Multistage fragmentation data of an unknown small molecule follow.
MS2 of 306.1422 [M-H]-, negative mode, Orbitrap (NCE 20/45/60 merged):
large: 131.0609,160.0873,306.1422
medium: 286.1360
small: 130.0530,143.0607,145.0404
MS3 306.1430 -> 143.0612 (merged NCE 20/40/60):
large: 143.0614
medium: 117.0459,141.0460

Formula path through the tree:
C16H18F2N3O- -(C7H11F2NO)-> C9H7N2-
- Proposed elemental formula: C16H19F2N3O
- Which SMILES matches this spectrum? O=C(NCCc1nc2ccccc2[nH]1)C1CCCC(F)(F)C1
